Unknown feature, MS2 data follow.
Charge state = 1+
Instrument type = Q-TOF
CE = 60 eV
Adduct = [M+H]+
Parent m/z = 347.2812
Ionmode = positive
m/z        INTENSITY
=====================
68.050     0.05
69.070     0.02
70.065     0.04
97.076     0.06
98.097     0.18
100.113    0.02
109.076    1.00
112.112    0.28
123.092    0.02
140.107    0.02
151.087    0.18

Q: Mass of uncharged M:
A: 346.2733
Q: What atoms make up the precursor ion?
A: C20H35N4O+
Q: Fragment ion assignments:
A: 151.087 C8H11N2O+, 112.112 C7H14N+, 109.076 C6H9N2+, 98.097 C6H12N+, 97.076 C5H9N2+, 70.065 C4H8N+, 68.050 C4H6N+
Q: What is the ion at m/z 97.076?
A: C5H9N2+
Q: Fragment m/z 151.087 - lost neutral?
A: C12H24N2
Q: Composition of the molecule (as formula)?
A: C20H34N4O
Q: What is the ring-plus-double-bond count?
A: 6
Q: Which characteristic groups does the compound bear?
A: amide, tertiary amine, piperidine, pyrazole
Q: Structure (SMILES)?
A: Cc1n[nH]c(C)c1CCC(=O)N1CCCC(CN2CCC(C)CC2)C1
